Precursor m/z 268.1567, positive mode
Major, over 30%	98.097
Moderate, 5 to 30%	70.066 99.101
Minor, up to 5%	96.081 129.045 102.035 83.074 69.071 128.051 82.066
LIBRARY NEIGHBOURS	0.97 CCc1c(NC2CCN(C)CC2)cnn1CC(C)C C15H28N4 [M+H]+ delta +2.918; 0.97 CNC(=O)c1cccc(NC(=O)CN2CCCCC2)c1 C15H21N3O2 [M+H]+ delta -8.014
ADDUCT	[M+H]+
FORMULA	C15H17N5
PRECURSOR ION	C15H18N5+
SMILES	c1ccc2c(c1)ncn1nc(CN3CCCCC3)nc21
NAME	1-({[1,2,4]triazolo[1,5-c]quinazolin-2-yl}methyl)piperidine
INSTRUMENT	Bruker timsTOF Pro 2
COLLISION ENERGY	60 eV
